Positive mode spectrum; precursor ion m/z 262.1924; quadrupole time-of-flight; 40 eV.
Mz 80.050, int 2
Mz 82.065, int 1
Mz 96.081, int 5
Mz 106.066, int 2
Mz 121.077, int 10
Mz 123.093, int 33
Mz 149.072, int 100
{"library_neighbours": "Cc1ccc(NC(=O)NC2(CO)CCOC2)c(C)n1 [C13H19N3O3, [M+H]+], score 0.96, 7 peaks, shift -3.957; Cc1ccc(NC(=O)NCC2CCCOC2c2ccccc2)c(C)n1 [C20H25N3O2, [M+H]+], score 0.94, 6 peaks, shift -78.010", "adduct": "[M+H]+", "neutral_mass": "261.1841", "formula": "C15H23N3O", "fragments": "149.072 C8H9N2O+; 123.093 C7H11N2+; 121.077 C7H9N2+", "smiles": "CC(C)(NC(=O)Nc1ccc(C)nc1C)C1CCC1"}
